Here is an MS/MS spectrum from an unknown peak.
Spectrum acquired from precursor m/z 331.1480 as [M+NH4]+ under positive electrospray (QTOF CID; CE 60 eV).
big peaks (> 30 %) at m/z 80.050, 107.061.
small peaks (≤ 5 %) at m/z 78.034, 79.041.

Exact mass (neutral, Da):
313.1150
Formula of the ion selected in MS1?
C13H18F3N6O+
Anyone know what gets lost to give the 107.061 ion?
C7H11F3N4O
Which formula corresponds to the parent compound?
C13H14F3N5O
Which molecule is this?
2-[(3S,4S)-3-methoxy-4-(1H-1,2,3-triazol-4-yl)pyrrolidin-1-yl]-4-(trifluoromethyl)pyridine
Structure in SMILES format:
COC1CN(c2cc(C(F)(F)F)ccn2)CC1c1c[nH]nn1
